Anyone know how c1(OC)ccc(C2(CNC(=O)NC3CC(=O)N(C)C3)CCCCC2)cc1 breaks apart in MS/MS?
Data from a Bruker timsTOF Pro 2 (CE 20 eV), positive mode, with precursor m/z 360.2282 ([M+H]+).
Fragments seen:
98.0608 43 C5H8NO+
112.1127 4 C7H14N+
115.0871 100 C5H11N2O+
121.0654 45 C8H9O+
155.1184 32 C8H15N2O+
158.0928 27 C6H12N3O2+
203.1435 30 C14H19O+
246.1497 3 C15H20NO2+
252.1714 7 C13H22N3O2+
263.1761 55 C15H23N2O2+
360.2287 96 C20H30N3O3+
CCS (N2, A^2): 181.8
